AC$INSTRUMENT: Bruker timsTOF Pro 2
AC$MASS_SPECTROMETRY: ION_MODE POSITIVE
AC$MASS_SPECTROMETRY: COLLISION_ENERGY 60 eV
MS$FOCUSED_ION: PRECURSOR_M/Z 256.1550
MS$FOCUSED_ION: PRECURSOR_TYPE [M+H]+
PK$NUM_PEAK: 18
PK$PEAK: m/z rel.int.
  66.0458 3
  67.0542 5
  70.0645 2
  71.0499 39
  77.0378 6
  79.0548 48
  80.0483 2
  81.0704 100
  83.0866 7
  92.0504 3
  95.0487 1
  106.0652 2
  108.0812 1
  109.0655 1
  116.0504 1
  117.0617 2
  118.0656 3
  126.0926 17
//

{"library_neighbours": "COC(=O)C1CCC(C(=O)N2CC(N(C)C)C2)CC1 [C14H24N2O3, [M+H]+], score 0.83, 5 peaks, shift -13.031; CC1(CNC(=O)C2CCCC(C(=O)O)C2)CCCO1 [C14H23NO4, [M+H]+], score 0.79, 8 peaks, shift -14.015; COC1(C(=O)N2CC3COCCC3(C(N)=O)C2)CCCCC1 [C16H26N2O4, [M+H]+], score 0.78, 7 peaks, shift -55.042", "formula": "C13H21NO4", "fragments": "126.0926 C7H12NO+, 83.0866 C6H11+, 81.0704 C6H9+, 79.0548 C6H7+, 77.0378 C6H5+, 71.0499 C4H7O+, 67.0542 C5H7+, 66.0458 C5H6+", "groups": "carboxylic acid; amide", "smiles": "O=C(CC1CCCO1)NC1CCC(C(=O)O)CC1"}
